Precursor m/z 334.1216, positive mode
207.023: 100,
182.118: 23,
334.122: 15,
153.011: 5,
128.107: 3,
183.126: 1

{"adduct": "[M+H]+", "neutral_mass": "333.1147", "formula": "C16H19N3O3S", "smiles": "O=C(CCn1cnc2sccc2c1=O)N1CCOC2CCCC21", "instrument": "Bruker timsTOF Pro 2", "collision_energy": "20 eV", "ccs": "179.3"}
